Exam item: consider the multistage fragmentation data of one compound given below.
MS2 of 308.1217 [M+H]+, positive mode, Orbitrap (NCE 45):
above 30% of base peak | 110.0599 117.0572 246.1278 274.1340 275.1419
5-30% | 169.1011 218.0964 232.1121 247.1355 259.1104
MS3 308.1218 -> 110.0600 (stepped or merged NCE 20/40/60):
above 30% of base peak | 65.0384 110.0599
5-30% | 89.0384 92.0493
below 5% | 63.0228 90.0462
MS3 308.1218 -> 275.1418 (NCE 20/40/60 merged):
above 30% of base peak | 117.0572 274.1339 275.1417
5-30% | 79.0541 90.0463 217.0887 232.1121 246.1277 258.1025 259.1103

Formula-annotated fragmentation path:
C18H18N3S+ -(HS)-> C18H17N3+
Which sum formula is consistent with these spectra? C18H17N3S
SMILES: CCc1ccc(-c2ccc(SCc3ccccn3)nn2)cc1
